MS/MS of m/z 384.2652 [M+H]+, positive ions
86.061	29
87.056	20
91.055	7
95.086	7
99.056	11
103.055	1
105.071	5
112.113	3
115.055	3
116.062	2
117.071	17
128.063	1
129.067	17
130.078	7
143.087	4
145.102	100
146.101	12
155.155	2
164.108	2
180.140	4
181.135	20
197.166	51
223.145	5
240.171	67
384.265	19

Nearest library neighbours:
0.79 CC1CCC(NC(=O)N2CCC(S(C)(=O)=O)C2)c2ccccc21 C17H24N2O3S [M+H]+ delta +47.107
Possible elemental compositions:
C23H33N3O2 (+1.7 ppm), C13H34FN9OS (-3.1 ppm), C20H37ClF3N (+3.3 ppm), C15H38ClN7S (-4.9 ppm), C19H39ClFNO3 (-6.1 ppm); 32 CHNOPSFCl formulas within 10 ppm
What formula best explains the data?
C23H33N3O2
Formula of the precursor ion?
C23H34N3O2+
MS2 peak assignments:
240.171 C12H22N3O2+, 197.166 C11H21N2O+, 145.102 C11H13+
Which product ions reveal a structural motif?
91.055 = benzyl/tropylium
What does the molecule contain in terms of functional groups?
amide, urea, benzene ring, piperazine
Please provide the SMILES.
CC(=O)N1CCN(C(=O)NC2CC(C)(C)c3ccccc32)CC12CCCCC2
Instrument:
Bruker timsTOF Pro 2
Energy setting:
stepped 20/40/60 eV
Collision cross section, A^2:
198.4
